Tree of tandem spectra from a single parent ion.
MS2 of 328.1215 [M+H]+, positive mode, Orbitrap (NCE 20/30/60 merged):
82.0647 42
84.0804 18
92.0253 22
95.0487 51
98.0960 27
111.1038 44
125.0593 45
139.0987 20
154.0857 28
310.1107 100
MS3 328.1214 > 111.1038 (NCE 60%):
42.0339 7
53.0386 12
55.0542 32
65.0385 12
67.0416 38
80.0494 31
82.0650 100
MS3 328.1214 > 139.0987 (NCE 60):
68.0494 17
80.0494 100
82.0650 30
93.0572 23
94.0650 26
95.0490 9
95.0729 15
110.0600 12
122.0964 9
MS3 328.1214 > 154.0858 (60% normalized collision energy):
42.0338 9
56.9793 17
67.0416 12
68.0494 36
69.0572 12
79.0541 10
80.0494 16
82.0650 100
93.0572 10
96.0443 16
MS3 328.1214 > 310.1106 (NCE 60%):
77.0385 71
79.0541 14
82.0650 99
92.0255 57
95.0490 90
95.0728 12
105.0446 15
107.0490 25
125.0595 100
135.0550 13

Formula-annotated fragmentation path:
C15H22NO5S+ -(C8H9O5S)-> C7H13N+
C15H22NO5S+ -(C7H9O4S)-> C8H13NO+
C15H22NO5S+ -(C7H10O3S)-> C8H12NO2+
C15H22NO5S+ -(H2O)-> C15H20NO4S+
formula	C15H21NO5S
smiles	COc1cccc(S(=O)(=O)N2CCC(CCC(=O)O)CC2)c1
